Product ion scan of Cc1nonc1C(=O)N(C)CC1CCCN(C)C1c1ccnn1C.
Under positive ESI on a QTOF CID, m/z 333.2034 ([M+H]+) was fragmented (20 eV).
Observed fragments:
83.061:3[C4H7N2+] 110.097:14[C7H12N+] 135.092:5[C8H11N2+] 154.061:6[C6H8N3O2+] 161.108:4[C10H13N2+] 192.150:43[C11H18N3+] 217.145:3[C12H17N4+] 245.140:14 249.171:3[C13H21N4O+] 251.151:8[C12H19N4O2+] 258.172:3[C14H20N5+] 274.167:6[C14H20N5O+] 276.182:78[C14H22N5O+] 292.178:4[C14H22N5O2+] 302.162:21[C15H20N5O2+] 333.204:100[C16H25N6O2+]
Ion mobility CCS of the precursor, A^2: 180.6
